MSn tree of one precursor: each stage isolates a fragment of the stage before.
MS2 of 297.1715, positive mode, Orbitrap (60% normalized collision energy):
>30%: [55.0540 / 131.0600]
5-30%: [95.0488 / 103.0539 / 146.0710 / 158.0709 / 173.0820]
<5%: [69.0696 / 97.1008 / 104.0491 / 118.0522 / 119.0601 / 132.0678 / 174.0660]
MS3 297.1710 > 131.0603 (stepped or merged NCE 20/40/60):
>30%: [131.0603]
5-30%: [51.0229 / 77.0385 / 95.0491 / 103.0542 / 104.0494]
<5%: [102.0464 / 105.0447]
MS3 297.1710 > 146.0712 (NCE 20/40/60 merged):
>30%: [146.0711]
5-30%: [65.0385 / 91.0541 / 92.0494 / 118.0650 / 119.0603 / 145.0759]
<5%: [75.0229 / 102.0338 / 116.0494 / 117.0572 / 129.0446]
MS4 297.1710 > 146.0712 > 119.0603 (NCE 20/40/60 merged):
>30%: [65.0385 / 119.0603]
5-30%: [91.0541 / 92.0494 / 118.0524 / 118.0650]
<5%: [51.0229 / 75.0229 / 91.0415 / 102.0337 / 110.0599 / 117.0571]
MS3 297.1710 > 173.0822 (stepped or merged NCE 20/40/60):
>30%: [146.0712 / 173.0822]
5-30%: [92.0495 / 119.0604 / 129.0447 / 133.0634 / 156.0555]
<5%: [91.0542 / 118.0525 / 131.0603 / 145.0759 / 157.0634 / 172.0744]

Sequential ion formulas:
C17H21N4O+ -(C9H14N2O)-> C8H7N2+
C17H21N4O+ -(C8H12O)-> C9H9N4+
ADDUCT: [M+H]+
FORMULA: C17H20N4O
SMILES: CC1(C)CCCC1c1nc(Cc2ccc3cn[nH]c3c2)no1
